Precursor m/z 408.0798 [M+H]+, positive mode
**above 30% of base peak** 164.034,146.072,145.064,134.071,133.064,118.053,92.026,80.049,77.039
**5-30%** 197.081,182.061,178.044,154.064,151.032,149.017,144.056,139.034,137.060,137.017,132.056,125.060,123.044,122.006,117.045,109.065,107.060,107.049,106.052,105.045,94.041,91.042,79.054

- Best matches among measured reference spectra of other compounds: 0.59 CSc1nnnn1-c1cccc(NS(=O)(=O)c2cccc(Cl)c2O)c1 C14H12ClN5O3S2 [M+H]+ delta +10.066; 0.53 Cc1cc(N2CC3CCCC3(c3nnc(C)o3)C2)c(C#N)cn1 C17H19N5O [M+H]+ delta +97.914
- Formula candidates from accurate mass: C16H17N5O4S2 (+0.8 ppm), C17H13N9S2 (-2.5 ppm), C15H19ClF5NO2S (-4.9 ppm); 215 CHNOPSFCl formulas within 10 ppm
- Which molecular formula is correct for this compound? C16H17N5O4S2
- What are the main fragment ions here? 109.065 C7H9O+, 107.049 C7H7O+, 91.042 C6H5N+, 79.054 C6H7+, 77.039 C6H5+
- Structure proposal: COc1ccc(OC)c(S(=O)(=O)Nc2cccc(-n3nnnc3SC)c2)c1
- Which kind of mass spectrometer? Bruker timsTOF Pro 2
- CE: 60 eV
- CCS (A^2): 191.7
